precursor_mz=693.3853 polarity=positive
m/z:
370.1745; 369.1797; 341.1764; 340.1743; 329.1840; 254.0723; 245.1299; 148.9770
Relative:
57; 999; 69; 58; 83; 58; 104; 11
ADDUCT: [2M+H]+
FORMULA: C19H26N2O4
SMILES: CC(C)(C)C(=O)N1CCN(C(=O)CCc2ccc(C(=O)O)cc2)CC1
INSTRUMENT: Bruker timsTOF Pro 2
COLLISION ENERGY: stepped 20/40/60 eV
CCS: 244.3
